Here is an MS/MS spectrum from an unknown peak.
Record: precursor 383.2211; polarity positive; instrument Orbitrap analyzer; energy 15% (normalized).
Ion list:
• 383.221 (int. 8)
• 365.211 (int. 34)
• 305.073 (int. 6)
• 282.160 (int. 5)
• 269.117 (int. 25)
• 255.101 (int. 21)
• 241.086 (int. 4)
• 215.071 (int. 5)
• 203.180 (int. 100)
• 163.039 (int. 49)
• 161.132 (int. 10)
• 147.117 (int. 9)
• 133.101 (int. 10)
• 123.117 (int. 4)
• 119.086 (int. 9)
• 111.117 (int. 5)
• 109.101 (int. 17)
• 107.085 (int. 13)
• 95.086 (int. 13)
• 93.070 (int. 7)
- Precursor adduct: [M+H]+
- What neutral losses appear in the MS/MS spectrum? H2O (water) to 365.211
- Empirical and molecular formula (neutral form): C24H30O4
- SMILES: CC1=CCC2C(C)(C)C(O)CCC2(C)C1COc1ccc2ccc(=O)oc2c1
- What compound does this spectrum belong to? (3'alpha,5'alpha,9'xi,10'beta)-O-(3-Hydroxy-7-drimen-11-yl)umbelliferone
